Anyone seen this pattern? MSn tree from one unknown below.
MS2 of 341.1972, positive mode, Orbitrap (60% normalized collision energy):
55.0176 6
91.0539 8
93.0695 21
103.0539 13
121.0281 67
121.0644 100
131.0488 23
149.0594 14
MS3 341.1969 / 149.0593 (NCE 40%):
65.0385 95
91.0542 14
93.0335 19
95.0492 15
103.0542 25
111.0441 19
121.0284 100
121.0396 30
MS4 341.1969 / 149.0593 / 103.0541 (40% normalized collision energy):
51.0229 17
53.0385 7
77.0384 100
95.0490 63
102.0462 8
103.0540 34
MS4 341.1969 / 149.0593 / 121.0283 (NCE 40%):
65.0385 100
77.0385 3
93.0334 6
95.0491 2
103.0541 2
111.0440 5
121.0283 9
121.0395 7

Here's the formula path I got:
C19H25N4O2+, minus C10H16N4 gives C9H9O2+, minus CH2O2 gives C8H7+
C19H25N4O2+, minus C10H16N4 gives C9H9O2+, minus C2H4 gives C7H5O2+
So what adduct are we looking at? [M+H]+. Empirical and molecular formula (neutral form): C19H24N4O2. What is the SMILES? CCOc1ccccc1C(=O)N1CCC(c2nc(C3CC3)n[nH]2)CC1. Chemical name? 4-(5-CYCLOPROPYL-4H-1,2,4-TRIAZOL-3-YL)-1-(2-ETHOXYBENZOYL)PIPERIDINE.
